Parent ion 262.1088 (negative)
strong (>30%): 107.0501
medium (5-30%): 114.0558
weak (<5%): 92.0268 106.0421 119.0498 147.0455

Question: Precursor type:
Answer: [M-H]-
Question: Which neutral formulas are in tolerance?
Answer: C14H17NO4 (+1.2 ppm), C15H13N5 (-3.9 ppm), C12H14FN5O (-8.2 ppm); 14 CHNOPSFCl formulas within 10 ppm
Question: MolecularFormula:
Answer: C14H17NO4
Question: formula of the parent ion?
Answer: C14H16NO4-
Question: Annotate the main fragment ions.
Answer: 147.0455 C9H7O2-, 114.0558 C5H8NO2-, 107.0501 C7H7O-
Question: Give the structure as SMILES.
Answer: Cc1cccc(OCC(=O)N2CCCC2C(=O)O)c1
Question: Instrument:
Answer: Bruker timsTOF Pro 2
Question: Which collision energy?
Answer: 40 eV
Question: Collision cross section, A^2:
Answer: 164.0
